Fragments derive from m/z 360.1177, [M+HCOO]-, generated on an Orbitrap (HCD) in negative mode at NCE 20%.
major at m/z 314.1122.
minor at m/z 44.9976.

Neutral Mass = 315.1195
Candidate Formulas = C14H16F3N3O2 (+0.1 ppm), C9H22FN5O2S2 (-1.3 ppm), C10H26N3O2PS2 (-2.9 ppm); 23 CHNOPSFCl formulas within 5 ppm
Formula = C14H16F3N3O2
Fragments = 314.1122 C14H15F3N3O2-
Smiles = O=C(CNC(=O)c1cccc(C(F)(F)F)c1)NC1CCNC1
